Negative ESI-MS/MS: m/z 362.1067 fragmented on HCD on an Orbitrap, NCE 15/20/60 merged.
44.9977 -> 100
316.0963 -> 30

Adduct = [M+HCOO]-
Neutral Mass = 317.1086
Formula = C17H19NO3S
Rdbe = 9
